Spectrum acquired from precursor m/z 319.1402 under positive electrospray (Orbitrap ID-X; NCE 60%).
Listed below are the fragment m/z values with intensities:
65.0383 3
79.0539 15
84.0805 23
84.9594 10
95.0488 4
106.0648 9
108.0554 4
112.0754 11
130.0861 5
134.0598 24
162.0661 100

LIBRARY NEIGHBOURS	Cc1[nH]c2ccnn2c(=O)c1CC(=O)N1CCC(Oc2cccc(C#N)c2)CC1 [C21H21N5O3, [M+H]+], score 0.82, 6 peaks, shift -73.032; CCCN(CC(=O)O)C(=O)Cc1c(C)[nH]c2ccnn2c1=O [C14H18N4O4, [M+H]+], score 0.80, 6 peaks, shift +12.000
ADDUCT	[M+H]+
FORMULA	C15H18N4O4
FRAGMENTS	162.0661 C8H8N3O+, 134.0598 C8H8NO+, 84.0805 C5H10N+
GROUPS	carboxylic acid; amide; piperidine; pyrazole; pyrimidine
SMILES	Cc1nc2cc[nH]n2c(=O)c1CC(=O)N1CCCC(C(=O)O)C1
